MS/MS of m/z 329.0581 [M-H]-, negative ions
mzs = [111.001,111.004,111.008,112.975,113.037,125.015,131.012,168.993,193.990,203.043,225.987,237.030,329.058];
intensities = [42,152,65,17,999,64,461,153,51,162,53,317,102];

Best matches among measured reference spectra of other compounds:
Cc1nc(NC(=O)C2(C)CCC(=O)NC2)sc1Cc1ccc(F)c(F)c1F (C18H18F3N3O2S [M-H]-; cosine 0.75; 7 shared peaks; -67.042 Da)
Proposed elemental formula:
C14H13F3N2O2S
Molecular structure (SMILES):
COCC(=O)Nc1nc(C)c(Cc2ccc(F)c(F)c2F)s1
Instrument:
Bruker timsTOF Pro 2
CE:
40 eV
CCS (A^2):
174.9
